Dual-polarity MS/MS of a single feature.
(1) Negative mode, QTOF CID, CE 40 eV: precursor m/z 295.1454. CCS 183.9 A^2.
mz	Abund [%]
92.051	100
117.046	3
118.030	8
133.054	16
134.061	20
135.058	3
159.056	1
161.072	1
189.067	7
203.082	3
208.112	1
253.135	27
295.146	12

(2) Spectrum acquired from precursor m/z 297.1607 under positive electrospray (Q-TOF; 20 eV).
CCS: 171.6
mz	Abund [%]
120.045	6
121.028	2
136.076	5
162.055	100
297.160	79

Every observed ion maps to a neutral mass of 296.1527 from 295.1454 as [M-H]-; 296.1534 from 297.1607 as [M+H]+.
FORMULA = C18H20N2O2
FRAGMENTS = from the [M+H]+ precursor, 162.055 C9H8NO2+, 136.076 C8H10NO+, 120.045 C7H6NO+
SMILES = CC(=O)Nc1ccc(C(=O)NCCCc2ccccc2)cc1
